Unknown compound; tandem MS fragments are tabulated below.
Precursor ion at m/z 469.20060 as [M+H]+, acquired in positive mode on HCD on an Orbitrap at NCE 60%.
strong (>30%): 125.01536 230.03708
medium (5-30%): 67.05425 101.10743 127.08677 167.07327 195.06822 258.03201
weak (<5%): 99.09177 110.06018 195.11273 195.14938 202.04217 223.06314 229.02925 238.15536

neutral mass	468.1928
precursor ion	C25H30ClN4O3+
fragments	258.03201 C14H9ClNO2+, 230.03708 C13H9ClNO+, 125.01536 C7H6Cl+
diagnostic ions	125.01536 = chlorobenzyl
formula	C25H29ClN4O3
rdbe	13
groups	amide; tertiary amine; benzene ring; piperidine; piperazine; furan; aryl chloride
name	1-(1-{4-[(4-CHLOROPHENYL)METHYL]-4H-FURO[3,2-B]PYRROLE-5-CARBONYL}PIPERIDINE-4-CARBONYL)-4-METHYLPIPERAZINE
smiles	CN1CCN(C(=O)C2CCN(C(=O)c3cc4occc4n3Cc3ccc(Cl)cc3)CC2)CC1
